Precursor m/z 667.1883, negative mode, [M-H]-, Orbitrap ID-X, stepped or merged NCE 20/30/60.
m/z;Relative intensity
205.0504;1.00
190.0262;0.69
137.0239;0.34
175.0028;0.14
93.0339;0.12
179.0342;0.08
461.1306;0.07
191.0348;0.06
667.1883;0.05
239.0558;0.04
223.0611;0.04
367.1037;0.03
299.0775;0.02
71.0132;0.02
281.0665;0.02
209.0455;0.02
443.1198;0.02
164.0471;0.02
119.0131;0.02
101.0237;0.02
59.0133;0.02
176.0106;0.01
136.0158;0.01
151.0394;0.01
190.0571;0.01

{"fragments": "205.0504 C11H9O4-, 190.0262 C10H6O4-, 137.0239 C7H5O3-", "diagnostic_ions": "179.0342 = caffeate", "formula": "C30H36O17", "rdbe": "13", "groups": "ester, phenol, alcohol, methoxy, glycoside, benzene ring", "name": "Tenuifoliside B", "smiles": "C1(OC(=O)C=Cc2cc(OC)c(O)c(OC)c2)C(O)C(CO)OC1(CO)OC1OC(COC(=O)c2ccc(O)cc2)C(O)C(O)C1O", "main_family": "Polygalaceae"}
